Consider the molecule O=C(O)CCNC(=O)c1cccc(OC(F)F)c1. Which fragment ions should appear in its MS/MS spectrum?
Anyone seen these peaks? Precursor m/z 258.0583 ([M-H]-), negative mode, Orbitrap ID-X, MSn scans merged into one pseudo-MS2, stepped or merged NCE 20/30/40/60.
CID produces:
41.998 ... 94
71.013 ... 4
93.035 ... 3
136.040 ... 9
186.037 ... 100
258.058 ... 72
